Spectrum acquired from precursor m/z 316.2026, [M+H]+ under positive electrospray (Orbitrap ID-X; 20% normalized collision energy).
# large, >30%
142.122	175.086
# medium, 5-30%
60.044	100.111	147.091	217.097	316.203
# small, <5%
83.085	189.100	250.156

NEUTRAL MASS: 315.1947
PRECURSOR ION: C18H26N3O2+
FRAGMENTS: 175.086 C10H11N2O+; 142.122 C8H16NO+; 100.111 C6H14N+
FORMULA: C18H25N3O2
RDBE: 8
GROUPS: amide; lactam; aniline nitrogen; benzene ring
SMILES: Cc1cc2c(cc1C)NC(CC(=O)NC1CCCCC1)C(=O)N2
